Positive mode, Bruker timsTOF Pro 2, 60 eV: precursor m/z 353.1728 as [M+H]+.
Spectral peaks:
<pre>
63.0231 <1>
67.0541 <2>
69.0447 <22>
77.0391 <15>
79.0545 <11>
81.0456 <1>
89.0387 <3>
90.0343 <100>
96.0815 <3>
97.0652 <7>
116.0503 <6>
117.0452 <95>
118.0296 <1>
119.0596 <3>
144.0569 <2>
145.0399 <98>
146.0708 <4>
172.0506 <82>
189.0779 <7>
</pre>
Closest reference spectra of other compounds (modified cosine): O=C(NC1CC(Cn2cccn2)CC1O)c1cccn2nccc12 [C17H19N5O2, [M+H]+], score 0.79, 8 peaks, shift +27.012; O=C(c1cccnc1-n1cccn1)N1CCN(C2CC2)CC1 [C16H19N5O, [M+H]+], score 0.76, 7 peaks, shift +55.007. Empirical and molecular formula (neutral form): C18H20N6O2. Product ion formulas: 172.0506 C9H6N3O+; 145.0399 C8H5N2O+; 117.0452 C7H5N2+; 90.0343 C6H4N+; 69.0447 C3H5N2+. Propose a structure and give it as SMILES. c1cc(C(=O)NC2CC(Cn3ccnc3)CC2O)ccc1-n1cnnc1.
